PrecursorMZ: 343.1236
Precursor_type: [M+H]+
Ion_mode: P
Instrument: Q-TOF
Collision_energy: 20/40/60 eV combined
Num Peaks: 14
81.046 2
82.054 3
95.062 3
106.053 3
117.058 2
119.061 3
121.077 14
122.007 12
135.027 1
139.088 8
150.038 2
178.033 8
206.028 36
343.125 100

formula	C17H18N4O2S
smiles	CC1Sc2ccc(C(=O)NC3CCc4nccn4C3)cc2NC1=O
name	N-{5H,6H,7H,8H-imidazo[1,2-a]pyridin-6-yl}-2-methyl-3-oxo-3,4-dihydro-2H-1,4-benzothiazine-6-carboxamide
